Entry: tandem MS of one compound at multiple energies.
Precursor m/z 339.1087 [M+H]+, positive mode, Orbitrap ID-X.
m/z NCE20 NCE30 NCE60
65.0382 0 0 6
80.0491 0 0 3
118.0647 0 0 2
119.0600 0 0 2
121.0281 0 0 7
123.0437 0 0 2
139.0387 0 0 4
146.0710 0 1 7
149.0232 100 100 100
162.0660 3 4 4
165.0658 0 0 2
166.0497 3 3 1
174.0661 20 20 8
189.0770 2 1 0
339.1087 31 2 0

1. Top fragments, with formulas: 174.0661 C9H8N3O+; 149.0232 C8H5O3+
2. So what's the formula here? C17H14N4O4
3. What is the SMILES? O=C(c1ccc2c(c1)OCO2)N1CCc2nc3cc[nH]n3c(=O)c2C1
